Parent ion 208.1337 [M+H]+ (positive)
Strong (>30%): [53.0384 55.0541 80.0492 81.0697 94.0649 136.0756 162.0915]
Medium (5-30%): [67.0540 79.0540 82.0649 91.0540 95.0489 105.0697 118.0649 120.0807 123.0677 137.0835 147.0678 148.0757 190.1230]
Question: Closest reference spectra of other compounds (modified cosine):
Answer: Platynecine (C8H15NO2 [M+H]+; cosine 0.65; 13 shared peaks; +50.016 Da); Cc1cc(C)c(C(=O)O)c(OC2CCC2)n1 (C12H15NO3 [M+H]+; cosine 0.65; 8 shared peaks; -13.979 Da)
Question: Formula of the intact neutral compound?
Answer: C12H17NO2
Question: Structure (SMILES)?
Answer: Cc1cc(C2CCCCC2)n(O)c(=O)c1
Question: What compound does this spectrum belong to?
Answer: Ciclopirox
Question: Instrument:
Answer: Orbitrap ID-X
Question: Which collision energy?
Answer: NCE 60
